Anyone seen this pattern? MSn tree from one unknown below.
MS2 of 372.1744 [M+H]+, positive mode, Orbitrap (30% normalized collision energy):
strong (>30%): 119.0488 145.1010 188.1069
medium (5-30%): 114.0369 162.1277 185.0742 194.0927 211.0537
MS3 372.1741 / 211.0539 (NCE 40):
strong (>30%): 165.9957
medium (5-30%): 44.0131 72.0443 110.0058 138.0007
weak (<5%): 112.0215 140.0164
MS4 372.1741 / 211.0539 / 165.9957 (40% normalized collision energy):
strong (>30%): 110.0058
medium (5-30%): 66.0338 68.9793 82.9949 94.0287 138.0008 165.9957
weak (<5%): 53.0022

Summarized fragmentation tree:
C20H26N3O2S+, minus C11H15N gives C9H11N2O2S+, minus C2H7N gives C7H4NO2S+
Assigned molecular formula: C20H25N3O2S
Compound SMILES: c1(C(=O)NCC)cc(NC(=O)N2CCCC2c2cccc(C)c2)c(C)s1
